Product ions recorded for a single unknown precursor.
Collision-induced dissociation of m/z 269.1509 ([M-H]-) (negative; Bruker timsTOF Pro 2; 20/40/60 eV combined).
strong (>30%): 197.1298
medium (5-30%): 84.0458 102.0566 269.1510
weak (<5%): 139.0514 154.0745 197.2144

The [M-H]- assignment implies a neutral mass of 269.1509 + 1.0073 = 270.1582 Da.
Even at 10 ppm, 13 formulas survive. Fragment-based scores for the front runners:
C13H22N2O4 +0.8 ppm, 99%
C8H23ClN6O2 +4.0 ppm, 90%
C7H23N6O3P +4.6 ppm, 96%
C11H19FN6O -8.4 ppm, 99%
Rather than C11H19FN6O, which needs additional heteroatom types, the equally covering C13H22N2O4 is selected (+0.8 ppm, RDBE 4).
Fragment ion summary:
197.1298 C10H17N2O2-, loss of C3H4O2
102.0566 C4H8NO2-, loss of C9H13NO2
84.0458 C4H6NO-, loss of C9H15NO3
Substructures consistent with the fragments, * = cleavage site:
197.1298 *N(C)C(=O)C(C(C)C)N1CCCC1=O
102.0566 *N(C)CCC(=O)O
84.0458 *N1CCCC1=O
Thus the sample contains 3-[N,3-dimethyl-2-(2-oxopyrrolidin-1-yl)butanamido]propanoic acid (C13H22N2O4), drawn as CC(C)C(C(=O)N(C)CCC(=O)O)N1CCCC1=O.
